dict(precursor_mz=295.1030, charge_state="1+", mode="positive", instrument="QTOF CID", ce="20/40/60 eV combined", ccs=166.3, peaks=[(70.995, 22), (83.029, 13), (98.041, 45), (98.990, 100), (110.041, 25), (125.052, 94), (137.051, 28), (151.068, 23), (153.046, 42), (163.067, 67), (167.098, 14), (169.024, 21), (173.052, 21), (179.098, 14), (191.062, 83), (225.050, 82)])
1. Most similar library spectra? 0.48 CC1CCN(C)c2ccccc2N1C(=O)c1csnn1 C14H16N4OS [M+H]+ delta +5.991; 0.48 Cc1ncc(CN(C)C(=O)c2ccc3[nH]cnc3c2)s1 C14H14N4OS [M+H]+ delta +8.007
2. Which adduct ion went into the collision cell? [M+H]+
3. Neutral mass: 294.0951
4. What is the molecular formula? C13H15FN4OS
5. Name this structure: N-{4-fluoro-2-[(propan-2-yl)amino]phenyl}-4-methyl-1,2,3-thiadiazole-5-carboxamide
6. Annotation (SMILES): Cc1nnsc1C(=O)Nc1ccc(F)cc1NC(C)C
